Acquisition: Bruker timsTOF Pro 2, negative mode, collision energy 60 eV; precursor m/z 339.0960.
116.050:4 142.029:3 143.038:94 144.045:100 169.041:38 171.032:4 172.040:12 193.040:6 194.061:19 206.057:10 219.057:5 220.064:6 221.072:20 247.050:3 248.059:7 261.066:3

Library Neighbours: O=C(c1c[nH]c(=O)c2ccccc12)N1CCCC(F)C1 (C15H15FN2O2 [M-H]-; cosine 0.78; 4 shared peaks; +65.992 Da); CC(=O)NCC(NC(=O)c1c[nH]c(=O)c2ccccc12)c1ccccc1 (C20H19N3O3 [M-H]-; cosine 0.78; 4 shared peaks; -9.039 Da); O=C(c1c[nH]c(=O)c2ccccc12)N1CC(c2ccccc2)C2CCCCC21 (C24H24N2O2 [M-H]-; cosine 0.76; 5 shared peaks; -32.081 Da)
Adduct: [M-H]-
Candidate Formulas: C16H15F3N2O3 (-0.6 ppm), C13H25ClN2O2S2 (-3.9 ppm), C9H12F4N8O2 (+3.9 ppm), C11H21F5N2S2 (-9.9 ppm); 90 CHNOPSFCl formulas within 10 ppm
Formula: C16H15F3N2O3
Fragments: 221.072 C14H9N2O-, 172.040 C10H6NO2-, 169.041 C10H5N2O-, 144.045 C9H6NO-, 143.038 C9H5NO-
Smiles: O=C(c1c[nH]c(=O)c2ccccc12)N1CCC(C(F)(F)F)C1CO
